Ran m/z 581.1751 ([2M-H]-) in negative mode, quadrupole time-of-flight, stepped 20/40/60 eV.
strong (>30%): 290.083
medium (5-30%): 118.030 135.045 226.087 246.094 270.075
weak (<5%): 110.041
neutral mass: 291.0907
formula: C15H14FNO4
precursor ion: C30H27F2N2O8-
fragments: 226.087 C14H12NO2-, 135.045 C8H7O2-, 118.030 C7H4NO-
groups: carboxylic acid; amide; benzene ring; furan; aryl fluoride
smiles: CCc1cc(C)c(C(=O)Nc2cc(C(=O)O)ccc2F)o1
